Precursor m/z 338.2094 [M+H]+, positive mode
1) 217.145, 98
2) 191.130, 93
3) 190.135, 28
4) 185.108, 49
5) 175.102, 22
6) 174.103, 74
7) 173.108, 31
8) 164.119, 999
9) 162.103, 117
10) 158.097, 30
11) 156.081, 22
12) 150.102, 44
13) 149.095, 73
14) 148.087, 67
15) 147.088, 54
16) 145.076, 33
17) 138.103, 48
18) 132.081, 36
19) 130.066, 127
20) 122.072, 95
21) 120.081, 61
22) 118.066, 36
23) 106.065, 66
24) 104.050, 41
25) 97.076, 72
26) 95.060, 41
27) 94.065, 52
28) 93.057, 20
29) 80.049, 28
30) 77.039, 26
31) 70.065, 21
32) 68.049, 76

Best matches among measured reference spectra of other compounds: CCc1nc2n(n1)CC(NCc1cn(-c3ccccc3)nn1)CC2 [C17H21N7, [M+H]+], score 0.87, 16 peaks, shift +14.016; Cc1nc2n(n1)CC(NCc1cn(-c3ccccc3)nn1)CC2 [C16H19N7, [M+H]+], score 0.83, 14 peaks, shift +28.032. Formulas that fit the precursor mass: C15H32FN3S2 (-0.1 ppm), C16H32ClNO4 (+0.4 ppm), C18H23N7 (+1.9 ppm), C14H28FN3O5 (+2.4 ppm), C12H28ClN7O2 (+8.4 ppm); 26 CHNOPSFCl formulas within 10 ppm. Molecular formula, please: C18H23N7. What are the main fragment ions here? 217.145 C12H17N4+, 191.130 C10H15N4+, 164.119 C9H14N3+, 162.103 C9H12N3+, 122.072 C6H8N3+. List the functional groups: secondary amine; benzene ring. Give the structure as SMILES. CC(C)c1nc2n(n1)CC(NCc1cn(-c3ccccc3)nn1)CC2. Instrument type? Bruker timsTOF Pro 2. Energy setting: 40 eV. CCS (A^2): 180.2.
